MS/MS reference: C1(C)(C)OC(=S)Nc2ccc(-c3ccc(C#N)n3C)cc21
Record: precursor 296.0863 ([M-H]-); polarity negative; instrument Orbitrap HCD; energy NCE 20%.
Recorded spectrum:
- INTENSE [above 30% of base peak]: 296.085 [C16H14N3OS-]
- MODERATE [5-30%]: 236.119 [C15H14N3-] 238.044 [C13H8N3S-] 268.090 [C15H14N3S-]
- FAINT [below 5%]: 57.975 [CNS-] 234.103 [C15H12N3-]
